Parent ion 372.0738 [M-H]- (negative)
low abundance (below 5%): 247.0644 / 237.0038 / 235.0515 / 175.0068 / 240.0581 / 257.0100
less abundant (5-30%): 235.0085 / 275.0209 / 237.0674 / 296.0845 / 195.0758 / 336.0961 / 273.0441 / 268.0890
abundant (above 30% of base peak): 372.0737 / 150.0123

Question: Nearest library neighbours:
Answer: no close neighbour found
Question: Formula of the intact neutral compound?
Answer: C16H15ClF3N3O2
Question: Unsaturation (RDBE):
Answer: 9
Question: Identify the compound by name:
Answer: 1-(3-chloro-1H-indole-2-carbonyl)-N-(2,2,2-trifluoroethyl)pyrrolidine-2-carboxamide
Question: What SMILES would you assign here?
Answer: O=C(NCC(F)(F)F)C1CCCN1C(=O)c1[nH]c2ccccc2c1Cl
Question: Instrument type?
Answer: Bruker timsTOF Pro 2
Question: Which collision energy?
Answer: stepped 20/40/60 eV
Question: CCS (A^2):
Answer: 177.6
